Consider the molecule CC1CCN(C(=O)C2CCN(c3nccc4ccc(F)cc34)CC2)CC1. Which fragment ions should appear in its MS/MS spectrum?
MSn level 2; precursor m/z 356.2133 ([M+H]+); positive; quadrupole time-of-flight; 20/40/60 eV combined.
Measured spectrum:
- major, >30%: 356.2138 175.0673 257.1092
- moderate, 5-30%: 229.1143 146.0406 201.0827 100.1123 227.0984 194.1543 239.0983
- minor, <5%: 163.0669 155.0611
